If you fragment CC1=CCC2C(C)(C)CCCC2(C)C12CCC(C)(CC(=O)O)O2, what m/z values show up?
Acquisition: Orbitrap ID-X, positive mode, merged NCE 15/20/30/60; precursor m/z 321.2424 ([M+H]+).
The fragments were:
- tall [over 30%]: 95.0853 [C7H11+]; 157.0860 [C8H13O3+]; 163.1482 [C12H19+]; 303.2322 [C20H31O2+]; 321.2424 [C20H33O3+]
- medium [5 to 30%]: 69.0696 [C5H9+]; 81.0696 [C6H9+]; 93.0697 [C7H9+]; 107.0853 [C8H11+]; 119.0854 [C9H11+]; 175.1485 [C13H19+]; 243.2110 [C18H27+]
